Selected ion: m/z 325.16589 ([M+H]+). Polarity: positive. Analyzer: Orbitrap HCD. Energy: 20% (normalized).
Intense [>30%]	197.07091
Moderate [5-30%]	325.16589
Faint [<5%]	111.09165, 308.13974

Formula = C18H20N4O2
Smiles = C(=O)(NC1CCC(C(N)=O)C1)c1ccc(-c2ccc(C)nn2)cc1
